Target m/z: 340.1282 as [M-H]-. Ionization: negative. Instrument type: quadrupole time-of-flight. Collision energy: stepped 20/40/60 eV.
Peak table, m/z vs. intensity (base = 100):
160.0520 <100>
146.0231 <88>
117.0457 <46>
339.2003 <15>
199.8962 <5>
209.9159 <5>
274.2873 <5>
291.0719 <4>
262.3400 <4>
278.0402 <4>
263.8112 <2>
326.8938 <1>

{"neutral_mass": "341.1351", "precursor_ion": "C16H17F3N3O2-", "fragments": "146.0231 C6H3F3N-; 117.0457 C7H5N2-", "formula": "C16H18F3N3O2", "rdbe": "8", "groups": "amide, pyridine, piperidine, trifluoromethyl", "smiles": "c1(C(=O)NC2CCN(C(=O)C3CC3)CC2)cccnc1C(F)(F)F", "name": "N-(1-cyclopropanecarbonylpiperidin-4-yl)-2-(trifluoromethyl)pyridine-3-carboxamide"}
